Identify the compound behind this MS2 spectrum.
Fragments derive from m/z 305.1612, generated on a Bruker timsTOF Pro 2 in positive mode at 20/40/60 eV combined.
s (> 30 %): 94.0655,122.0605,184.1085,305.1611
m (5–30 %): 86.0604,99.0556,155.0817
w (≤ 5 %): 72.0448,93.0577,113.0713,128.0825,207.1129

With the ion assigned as [M+H]+, the free molecule has mass 305.1612 - 1.0073 = 304.1539.
20 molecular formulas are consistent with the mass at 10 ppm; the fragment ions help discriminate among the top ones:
C15H20N4O3 +1.3 ppm, 99%
C12H21FN4O4 -2.5 ppm, 98%
C9H21N8O2P +4.7 ppm, 99%
Coverage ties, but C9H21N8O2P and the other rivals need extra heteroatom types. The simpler C15H20N4O3 is right (+1.3 ppm; RDBE 8).
Taking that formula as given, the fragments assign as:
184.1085 C8H14N3O2+, loss of C7H7NO
155.0817 C7H11N2O2+, loss of C8H10N2O
122.0605 C7H8NO+, loss of C8H13N3O2
94.0655 C6H8N+, loss of C9H13N3O3
86.0604 C4H8NO+, loss of C11H13N3O2
Substructures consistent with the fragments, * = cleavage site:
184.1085 *N1CCOC(c2nnc(CC)o2)C1
122.0605 *Cc1nc(C)ccc1O
94.0655 *c1ccc(C)nc1*
86.0604 *C1CN(*)CCO1
Formula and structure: C15H20N4O3; CCc1nnc(C2CN(Cc3nc(C)ccc3O)CCO2)o1
